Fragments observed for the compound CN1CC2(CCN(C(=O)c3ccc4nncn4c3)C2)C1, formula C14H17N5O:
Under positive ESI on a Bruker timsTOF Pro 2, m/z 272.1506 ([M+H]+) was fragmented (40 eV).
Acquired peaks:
[mz=91.0294 int=8; mz=96.0812 int=3; mz=110.0966 int=2; mz=118.0403 int=7; mz=119.0244 int=37; mz=120.0561 int=5; mz=146.0356 int=100; mz=148.0508 int=10; mz=229.1093 int=4]
